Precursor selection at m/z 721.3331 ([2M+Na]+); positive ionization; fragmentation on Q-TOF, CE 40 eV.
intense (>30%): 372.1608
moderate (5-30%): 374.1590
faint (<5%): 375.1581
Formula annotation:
C19H27NO3S
Major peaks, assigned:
372.1608 C19H27NNaO3S+
